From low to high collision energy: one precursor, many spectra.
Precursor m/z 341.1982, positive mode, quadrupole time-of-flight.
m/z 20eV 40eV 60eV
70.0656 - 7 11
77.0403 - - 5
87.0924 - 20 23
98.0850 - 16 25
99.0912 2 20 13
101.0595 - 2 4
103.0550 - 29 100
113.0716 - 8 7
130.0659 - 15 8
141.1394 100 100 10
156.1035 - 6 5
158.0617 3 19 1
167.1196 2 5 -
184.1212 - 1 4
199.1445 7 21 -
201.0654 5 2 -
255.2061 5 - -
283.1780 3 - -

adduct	[M+H]+
fragments	158.0617 C10H8NO+; 141.1394 C8H17N2+; 130.0659 C9H8N+; 99.0912 C5H11N2+; 98.0850 C5H10N2+; 87.0924 C4H11N2+; 70.0656 C4H8N+
formula	C19H24N4O2
smiles	n1c(CNC(=O)N2CCN(CC3CC3)CC2)coc1-c1ccccc1
